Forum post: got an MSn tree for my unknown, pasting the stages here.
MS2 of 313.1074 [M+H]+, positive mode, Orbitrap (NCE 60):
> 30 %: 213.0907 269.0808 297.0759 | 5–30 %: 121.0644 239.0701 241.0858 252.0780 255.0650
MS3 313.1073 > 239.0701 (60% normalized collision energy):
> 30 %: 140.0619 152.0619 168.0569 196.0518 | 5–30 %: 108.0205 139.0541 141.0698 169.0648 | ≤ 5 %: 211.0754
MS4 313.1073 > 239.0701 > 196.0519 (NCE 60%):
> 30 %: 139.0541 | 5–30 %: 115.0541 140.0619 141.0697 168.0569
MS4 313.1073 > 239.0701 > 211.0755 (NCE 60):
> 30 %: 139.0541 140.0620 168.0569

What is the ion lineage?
C18H17O5+ -(C3H6O2)-> C15H11O3+ -(C2H3O)-> C13H8O2+
C18H17O5+ -(C3H6O2)-> C15H11O3+ -(CO)-> C14H11O2+
Formula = C18H16O5
Class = Isoflavonoids
Smiles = o1cc(-c2ccc(OC)cc2)c(=O)c2cc(OC)c(OC)cc12
Name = 4',6,7-Trimethoxyisoflavone
Reported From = Myroxylon peruiferum
